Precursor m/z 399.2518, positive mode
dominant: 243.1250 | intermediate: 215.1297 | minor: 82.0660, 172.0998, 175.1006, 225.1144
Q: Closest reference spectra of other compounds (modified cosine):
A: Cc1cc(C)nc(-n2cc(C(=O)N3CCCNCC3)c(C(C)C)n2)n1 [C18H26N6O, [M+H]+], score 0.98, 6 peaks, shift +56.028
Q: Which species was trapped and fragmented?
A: [M+H]+
Q: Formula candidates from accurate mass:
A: C21H30N6O2 (+3.8 ppm), C21H38N2OS2 (+4.9 ppm), C18H34ClF3N4 (+5.3 ppm), C13H34N8O4S (+5.4 ppm), C16H39N4O3PS (-8.9 ppm); 56 CHNOPSFCl formulas within 10 ppm
Q: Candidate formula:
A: C21H30N6O2
Q: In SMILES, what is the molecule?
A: c1(C)cc(C)nc(-n2cc(C(=O)N(C)CC3CCN(C(C)=O)C3)c(C(C)C)n2)n1
Q: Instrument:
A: Bruker timsTOF Pro 2
Q: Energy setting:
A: 40 eV
Q: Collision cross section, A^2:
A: 191.1
